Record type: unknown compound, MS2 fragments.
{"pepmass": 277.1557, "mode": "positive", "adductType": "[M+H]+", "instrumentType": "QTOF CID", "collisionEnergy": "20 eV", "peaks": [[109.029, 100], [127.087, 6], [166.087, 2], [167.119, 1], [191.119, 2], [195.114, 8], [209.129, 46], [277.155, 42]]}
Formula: C15H20N2O3
Smiles: Cc1occc1C(=O)N1CCCN(C(=O)C2CC2)CC1
